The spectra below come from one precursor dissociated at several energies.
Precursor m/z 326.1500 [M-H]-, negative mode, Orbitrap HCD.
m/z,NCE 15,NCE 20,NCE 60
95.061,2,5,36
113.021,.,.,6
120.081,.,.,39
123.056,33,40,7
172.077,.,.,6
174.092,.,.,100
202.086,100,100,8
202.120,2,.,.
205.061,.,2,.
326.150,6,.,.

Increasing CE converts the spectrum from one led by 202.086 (C12H12NO2-) to one led by 174.092 (C11H12NO-).
fragments: 202.086 C12H12NO2-, 174.092 C11H12NO-, 123.056 C6H7N2O-, 120.081 C8H10N-, 95.061 C5H7N2-
formula: C18H21N3O3
smiles: O=C(CCC(=O)NN=C(C)c1ccco1)Nc1ccc(C)c(C)c1
